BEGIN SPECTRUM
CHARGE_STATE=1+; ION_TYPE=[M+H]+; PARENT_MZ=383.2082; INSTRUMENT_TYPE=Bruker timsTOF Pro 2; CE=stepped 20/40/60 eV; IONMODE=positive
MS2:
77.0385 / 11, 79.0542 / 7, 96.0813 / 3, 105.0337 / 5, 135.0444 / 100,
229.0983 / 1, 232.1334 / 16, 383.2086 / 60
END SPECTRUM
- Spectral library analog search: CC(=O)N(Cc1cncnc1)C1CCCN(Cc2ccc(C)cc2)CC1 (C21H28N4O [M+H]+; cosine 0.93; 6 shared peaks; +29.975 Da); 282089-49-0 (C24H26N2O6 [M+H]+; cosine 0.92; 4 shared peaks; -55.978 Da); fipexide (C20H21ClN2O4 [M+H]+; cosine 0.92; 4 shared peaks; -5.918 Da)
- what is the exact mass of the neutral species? 382.2005
- Possible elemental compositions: C21H26N4O3 (+1.1 ppm), C19H28F2N4S (+1.7 ppm), C18H32F2O4S (+5.2 ppm), C13H27FN6O6 (+8.7 ppm); 60 CHNOPSFCl formulas within 10 ppm
- What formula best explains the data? C21H26N4O3
- Fragment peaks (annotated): 232.1334 C14H18NO2+, 135.0444 C8H7O2+, 105.0337 C7H5O+, 79.0542 C6H7+, 77.0385 C6H5+
- rdbe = 11
- Functional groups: amide; tertiary amine; benzene ring; pyrimidine
- Write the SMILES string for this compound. O1COc2c(CN3CCCC(N(Cc4cncnc4)C(C)=O)CC3)cccc21
- Molecule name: N-{1-[(1,3-dioxaindan-4-yl)methyl]azepan-4-yl}-N-[(pyrimidin-5-yl)methyl]acetamide
